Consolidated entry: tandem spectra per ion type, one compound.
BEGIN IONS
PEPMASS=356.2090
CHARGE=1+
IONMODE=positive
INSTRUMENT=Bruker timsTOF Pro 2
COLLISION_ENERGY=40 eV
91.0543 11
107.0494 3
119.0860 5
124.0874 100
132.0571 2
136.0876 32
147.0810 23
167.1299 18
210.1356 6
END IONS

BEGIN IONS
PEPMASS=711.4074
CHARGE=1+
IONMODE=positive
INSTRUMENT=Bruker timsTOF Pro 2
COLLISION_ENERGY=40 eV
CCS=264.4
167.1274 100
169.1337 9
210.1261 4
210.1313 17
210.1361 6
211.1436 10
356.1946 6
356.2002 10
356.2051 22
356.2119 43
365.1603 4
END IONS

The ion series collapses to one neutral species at 355.2017 from 356.2090 as [M+H]+; 355.2001 from 711.4074 as [2M+H]+.
Q: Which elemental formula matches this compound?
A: C19H25N5O2
Q: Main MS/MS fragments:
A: from the [M+H]+ precursor, 167.1299 C8H15N4+, 147.0810 C10H11O+, 136.0876 C7H10N3+, 124.0874 C6H10N3+, 91.0543 C7H7+
Q: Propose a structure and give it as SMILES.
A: CN(Cc1nnc(C2CC2)n1C)C(=O)NC1CCCOc2ccccc21
